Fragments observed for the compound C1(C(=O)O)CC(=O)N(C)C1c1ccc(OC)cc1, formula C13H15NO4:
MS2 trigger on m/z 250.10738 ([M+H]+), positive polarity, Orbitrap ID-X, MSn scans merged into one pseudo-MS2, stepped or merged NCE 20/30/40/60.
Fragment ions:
MEDIUM: [102.04627 [C8H6+],250.10717 [C13H16NO4+],115.05406 [C9H7+],204.10181 [C12H14NO2+],132.05678 [C9H8O+]]
STRONG: [147.08024 [C10H11O+],206.11750 [C12H16NO2+],91.05403 [C7H7+],232.09671 [C13H14NO3+],173.05965 [C11H9O2+],58.02854 [C2H4NO+],145.06461 [C10H9O+]]
